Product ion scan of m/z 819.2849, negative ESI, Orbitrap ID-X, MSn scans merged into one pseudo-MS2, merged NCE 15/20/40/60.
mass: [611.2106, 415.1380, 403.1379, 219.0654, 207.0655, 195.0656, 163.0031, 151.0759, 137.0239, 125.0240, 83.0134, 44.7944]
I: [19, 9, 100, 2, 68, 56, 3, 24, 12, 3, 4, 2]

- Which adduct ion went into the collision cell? [M-H]-
- Neutral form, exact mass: 820.2942
- So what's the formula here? C43H48O16
- Annotate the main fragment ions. 611.2106 C32H35O12-; 403.1379 C21H23O8-; 207.0655 C11H11O4-; 195.0656 C10H11O4-; 151.0759 C9H11O2-
- Compound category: Benzenoids > Benzene and substituted derivatives > Diphenylmethanes
- Elucidated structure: C1(C)(C)C(=O)C(C(C)=O)=C(O)C(Cc2c(O)c(Cc3c(O)c(CC4=C(O)C(C)(C)C(=O)C(C(C)=O)=C4O)c(O)c(C(=O)CCC)c3O)c(O)c(C(=O)CCC)c2O)=C1O
- Name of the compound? Dryocrassin ABBA
